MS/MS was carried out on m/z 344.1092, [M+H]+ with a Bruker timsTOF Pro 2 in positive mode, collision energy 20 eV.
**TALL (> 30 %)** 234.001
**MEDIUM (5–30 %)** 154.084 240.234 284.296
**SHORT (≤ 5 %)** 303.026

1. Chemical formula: C16H22ClNO3S
2. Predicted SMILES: CN(CC1CC1)S(=O)(=O)c1cc(Cl)ccc1OCC1CCC1
